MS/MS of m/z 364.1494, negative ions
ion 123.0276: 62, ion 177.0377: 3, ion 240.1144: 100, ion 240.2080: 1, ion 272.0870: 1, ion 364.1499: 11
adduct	[M-H]-
formula	C21H23N3OS
fragments	240.1144 C14H14N3O-; 123.0276 C7H7S-
rdbe	12
smiles	Cc1nn(-c2ccccc2)c(C)c1NC(=O)CCSCc1ccccc1
instrument	Bruker timsTOF Pro 2
collision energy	20 eV
ccs	196.1
